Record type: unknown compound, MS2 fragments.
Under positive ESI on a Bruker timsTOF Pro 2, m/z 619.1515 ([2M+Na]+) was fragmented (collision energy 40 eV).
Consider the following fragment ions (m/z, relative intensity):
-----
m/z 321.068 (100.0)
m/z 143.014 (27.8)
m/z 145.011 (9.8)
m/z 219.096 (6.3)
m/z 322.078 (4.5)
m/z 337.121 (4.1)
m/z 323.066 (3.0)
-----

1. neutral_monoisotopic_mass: 298.0810
2. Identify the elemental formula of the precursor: C26H36N4NaO4S4+
3. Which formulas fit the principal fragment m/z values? 143.014 C4H8NaO2S+
4. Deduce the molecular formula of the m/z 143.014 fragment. C4H8NaO2S+
5. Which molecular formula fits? C13H18N2O2S2
6. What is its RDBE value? 6
7. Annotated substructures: sulfone, benzene ring, thiazole
8. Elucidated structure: Cc1cccc2nc(N(C)C(C)CS(C)(=O)=O)sc12
